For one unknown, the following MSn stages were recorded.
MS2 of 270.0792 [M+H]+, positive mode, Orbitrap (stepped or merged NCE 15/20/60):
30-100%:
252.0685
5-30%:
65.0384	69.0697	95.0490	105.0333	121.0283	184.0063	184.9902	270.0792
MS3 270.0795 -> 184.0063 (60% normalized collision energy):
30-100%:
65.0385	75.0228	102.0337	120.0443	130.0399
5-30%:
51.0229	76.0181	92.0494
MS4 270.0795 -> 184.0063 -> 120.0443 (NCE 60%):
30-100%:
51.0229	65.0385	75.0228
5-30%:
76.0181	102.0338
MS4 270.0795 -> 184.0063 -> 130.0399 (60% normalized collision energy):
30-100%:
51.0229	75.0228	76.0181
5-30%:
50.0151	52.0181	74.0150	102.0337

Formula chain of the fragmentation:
C12H16NO4S+ -(C5H10O)-> C7H6NO3S+
formula	C12H15NO4S
smiles	O=C(O)c1ccccc1S(=O)(=O)N1CCCCC1
name	2-(piperidin-1-ylsulfonyl)benzoic acid
